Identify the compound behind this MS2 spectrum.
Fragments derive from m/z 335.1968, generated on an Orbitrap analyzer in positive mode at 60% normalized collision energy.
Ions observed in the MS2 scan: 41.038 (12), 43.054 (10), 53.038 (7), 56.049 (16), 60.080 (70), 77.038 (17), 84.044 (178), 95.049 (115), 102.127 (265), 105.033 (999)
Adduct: [M+H]+
Formula: C18H26N2O4
Groups: carboxylic acid, amide, benzene ring
Smiles: CCCN(CCC)C(=O)C(CCC(=O)O)NC(=O)c1ccccc1
Name: proglumide
